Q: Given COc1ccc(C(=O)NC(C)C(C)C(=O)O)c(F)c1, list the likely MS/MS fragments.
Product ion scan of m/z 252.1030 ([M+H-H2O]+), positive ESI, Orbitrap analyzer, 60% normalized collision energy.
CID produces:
Strong: m/z 55.054 [C4H7+] 153.035 [C8H6FO2+]
Medium: m/z 95.049 110.016 [C6H3FO+] 113.040 [C6H6FO+]
Weak: m/z 83.049 [C5H7O+] 97.045 [C6H6F+]
